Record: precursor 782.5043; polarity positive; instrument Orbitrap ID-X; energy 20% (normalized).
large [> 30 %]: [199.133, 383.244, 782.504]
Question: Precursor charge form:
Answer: [M+NH4]+
Question: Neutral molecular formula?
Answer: C42H68O12
Question: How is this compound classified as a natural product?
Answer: Polyketides; Polyethers; Macrotetrolides
Question: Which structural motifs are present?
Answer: lactone
Question: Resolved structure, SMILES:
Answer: CCC1CC2CCC(O2)C(C)C(=O)OC(C)CC2CCC(O2)C(C)C(=O)OC(CC)CC2CCC(O2)C(C)C(=O)OC(C)CC2CCC(O2)C(C)C(=O)O1
Question: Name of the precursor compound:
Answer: Dinactin
Question: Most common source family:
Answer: Streptomycetaceae
